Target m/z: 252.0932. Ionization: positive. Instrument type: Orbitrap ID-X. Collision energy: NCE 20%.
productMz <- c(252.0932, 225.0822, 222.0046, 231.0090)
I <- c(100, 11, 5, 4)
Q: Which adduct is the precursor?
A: [M+H-H2O]+
Q: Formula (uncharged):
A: C15H12FN3O
Q: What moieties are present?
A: lactam, primary amine, benzene ring, aryl fluoride
Q: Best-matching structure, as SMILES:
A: NC1N=C(c2ccccc2)c2cccc(F)c2NC1=O
